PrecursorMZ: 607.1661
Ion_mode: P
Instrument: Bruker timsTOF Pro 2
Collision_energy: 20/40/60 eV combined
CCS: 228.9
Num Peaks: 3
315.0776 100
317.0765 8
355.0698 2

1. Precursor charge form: [2M+Na]+
2. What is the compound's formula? C14H16N2O3S
3. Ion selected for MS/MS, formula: C28H32N4NaO6S2+
